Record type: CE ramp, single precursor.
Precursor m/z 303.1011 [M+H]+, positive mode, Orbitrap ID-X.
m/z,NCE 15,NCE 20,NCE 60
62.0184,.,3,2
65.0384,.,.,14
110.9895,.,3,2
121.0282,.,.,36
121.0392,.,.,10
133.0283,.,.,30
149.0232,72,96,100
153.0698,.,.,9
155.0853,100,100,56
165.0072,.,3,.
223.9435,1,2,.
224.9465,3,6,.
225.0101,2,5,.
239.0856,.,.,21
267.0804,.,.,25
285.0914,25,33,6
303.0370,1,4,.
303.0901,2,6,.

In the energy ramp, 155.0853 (C12H11+) starts as the base peak and 149.0232 (C8H5O3+) ends as it.
Q: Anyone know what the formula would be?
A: C20H14O3
Q: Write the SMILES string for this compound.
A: O=C(O)c1ccccc1C(=O)c1ccc2c3c(cccc13)CC2
